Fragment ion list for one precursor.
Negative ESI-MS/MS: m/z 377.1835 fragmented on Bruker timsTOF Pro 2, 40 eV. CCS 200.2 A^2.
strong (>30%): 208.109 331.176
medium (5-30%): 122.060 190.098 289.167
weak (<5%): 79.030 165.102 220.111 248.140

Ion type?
[M+HCOO]-
Q: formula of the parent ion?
C18H25N4O5-
Propose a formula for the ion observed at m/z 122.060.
C7H8NO-
Formula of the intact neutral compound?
C17H24N4O3
Degrees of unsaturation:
8
Predicted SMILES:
Cn1cc(C(=O)NC2CC(=O)N(C3CC3)C2)c(C2CCOCC2)n1
